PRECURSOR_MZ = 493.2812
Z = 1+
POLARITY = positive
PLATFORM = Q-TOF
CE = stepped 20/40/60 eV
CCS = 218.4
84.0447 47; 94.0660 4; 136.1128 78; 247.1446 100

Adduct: [2M+H]+
Formula: C14H18N2O2
Rdbe: 7
Smiles: C1(=O)CCC(C(=O)Nc2cccc(C(C)C)c2)N1
